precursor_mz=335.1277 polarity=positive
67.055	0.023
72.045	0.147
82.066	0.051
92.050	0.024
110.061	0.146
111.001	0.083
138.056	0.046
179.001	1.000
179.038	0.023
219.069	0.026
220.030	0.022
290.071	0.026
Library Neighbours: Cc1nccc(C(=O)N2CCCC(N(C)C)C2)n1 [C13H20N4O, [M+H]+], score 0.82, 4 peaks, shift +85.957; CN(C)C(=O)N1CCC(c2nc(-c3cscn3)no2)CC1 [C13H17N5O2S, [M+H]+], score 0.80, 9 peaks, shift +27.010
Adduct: [M+H]+
Formula: C16H19ClN4O2
Precursor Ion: C16H20ClN4O2+
Fragments: 179.001 C8H4ClN2O+; 110.061 C6H8NO+; 72.045 C3H6NO+
Smiles: c1(Cl)cccc(-c2noc(C3CCN(C(=O)N(C)C)CC3)n2)c1
Instrument: Bruker timsTOF Pro 2
Collision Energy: 40 eV
Ccs: 175.1
